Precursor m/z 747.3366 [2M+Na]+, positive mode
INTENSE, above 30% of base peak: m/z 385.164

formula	C21H22N4O2
precursor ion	C42H44N8NaO4+
fragments	385.164 C21H22N4NaO2+
rdbe	13
instrument	Bruker timsTOF Pro 2
collision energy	60 eV
ccs	292.2
